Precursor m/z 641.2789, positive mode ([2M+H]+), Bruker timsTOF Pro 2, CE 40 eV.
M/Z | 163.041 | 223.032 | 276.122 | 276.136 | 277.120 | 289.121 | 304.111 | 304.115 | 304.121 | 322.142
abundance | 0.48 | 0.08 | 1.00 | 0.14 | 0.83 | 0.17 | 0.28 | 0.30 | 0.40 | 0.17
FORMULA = C16H20N2O5
FRAGMENTS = 304.121 C16H18NO5+, 277.120 C14H17N2O4+, 276.122 C15H18NO4+, 163.041 C9H7O3+
SMILES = COCC1(C(N)=O)CCCN1C(=O)c1ccc2c(c1)OCCO2
